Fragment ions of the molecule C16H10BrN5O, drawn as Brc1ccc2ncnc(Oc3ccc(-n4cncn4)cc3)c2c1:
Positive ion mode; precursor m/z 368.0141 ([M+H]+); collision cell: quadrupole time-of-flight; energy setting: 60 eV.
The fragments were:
big peaks (over 30%)	90.034 91.042 142.949 169.960
mid-size peaks (5 to 30%)	117.045 [C7H5N2+] 144.056 [C8H6N3+] 171.067 179.945 197.955 224.966 [C8H6BrN2O+]
small peaks (up to 5%)	63.023 [C5H3+] 89.039 116.933 172.066 207.080
Ion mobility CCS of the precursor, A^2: 183.6
